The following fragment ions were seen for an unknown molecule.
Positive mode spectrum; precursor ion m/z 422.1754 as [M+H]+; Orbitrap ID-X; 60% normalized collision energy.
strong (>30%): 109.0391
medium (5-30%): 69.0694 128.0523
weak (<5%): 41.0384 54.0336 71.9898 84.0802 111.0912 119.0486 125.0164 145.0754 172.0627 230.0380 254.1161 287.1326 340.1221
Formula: C21H23N7OS. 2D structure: Cc1cccc(-c2nc3sc(N4CCCCC4)nn3c2NC(=O)c2ccnn2C)c1.
